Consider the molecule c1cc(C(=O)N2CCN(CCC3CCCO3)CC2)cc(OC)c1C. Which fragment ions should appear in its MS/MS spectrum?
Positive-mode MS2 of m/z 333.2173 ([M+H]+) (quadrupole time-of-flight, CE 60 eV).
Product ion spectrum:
strong (>30%): 91.0546 121.0652 149.0607
medium (5-30%): 77.0390 105.0339 106.0419
weak (<5%): 65.0392 93.0703
Collision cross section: 189.6
